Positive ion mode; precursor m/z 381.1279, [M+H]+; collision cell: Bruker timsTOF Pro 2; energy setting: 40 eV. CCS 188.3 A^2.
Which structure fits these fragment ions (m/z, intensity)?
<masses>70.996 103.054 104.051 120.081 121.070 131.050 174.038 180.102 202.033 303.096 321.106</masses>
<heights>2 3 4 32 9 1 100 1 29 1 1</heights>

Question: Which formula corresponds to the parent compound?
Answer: C21H20N2O3S
Question: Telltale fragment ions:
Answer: 120.081 = phenylalanine immonium
Question: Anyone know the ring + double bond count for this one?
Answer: 13
Question: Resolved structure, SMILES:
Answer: c1ccc(CC(NC(=O)Cc2csc(-c3ccccc3)n2)C(=O)OC)cc1
